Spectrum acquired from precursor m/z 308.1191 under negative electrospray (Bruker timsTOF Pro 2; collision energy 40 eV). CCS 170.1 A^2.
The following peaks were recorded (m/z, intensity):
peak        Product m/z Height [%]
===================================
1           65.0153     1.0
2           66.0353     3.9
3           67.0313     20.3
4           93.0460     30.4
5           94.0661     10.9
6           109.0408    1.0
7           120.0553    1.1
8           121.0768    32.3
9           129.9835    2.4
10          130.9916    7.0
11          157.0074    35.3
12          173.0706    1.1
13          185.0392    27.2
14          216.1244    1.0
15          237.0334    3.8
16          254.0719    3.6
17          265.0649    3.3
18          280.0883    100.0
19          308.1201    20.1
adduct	[M-H]-
neutral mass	309.1259
fragments	280.0883 C11H14N5O2S-; 157.0074 C5H5N2O2S-; 121.0768 C7H9N2-
neutral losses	C2H4 (ethylene) to 280.0883
formula	C13H19N5O2S
groups	aniline nitrogen, sulfonamide, pyrazole
name	1-cyclobutyl-N-[3-(propan-2-yl)-1H-pyrazol-4-yl]-1H-pyrazole-5-sulfonamide
smiles	CC(C)c1n[nH]cc1NS(=O)(=O)c1ccnn1C1CCC1
